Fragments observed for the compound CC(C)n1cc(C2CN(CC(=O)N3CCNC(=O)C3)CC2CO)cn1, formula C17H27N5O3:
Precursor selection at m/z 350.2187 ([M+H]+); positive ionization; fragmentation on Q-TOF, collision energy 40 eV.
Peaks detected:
81.045:12 C4H5N2+
107.062:10 C6H7N2+
113.071:13 C5H9N2O+
119.061:8 C7H7N2+
121.077:13 C7H9N2+
123.092:40 C7H11N2+
124.090:10
133.077:12 C8H9N2+
137.072:12 C7H9N2O+
142.098:15 C6H12N3O+
149.107:19 C9H13N2+
166.134:26 C9H16N3+
179.118:14 C10H15N2O+
180.115:7 C9H14N3O+
192.149:20 C11H18N3+
222.161:100 C12H20N3O+
CCS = 195.1
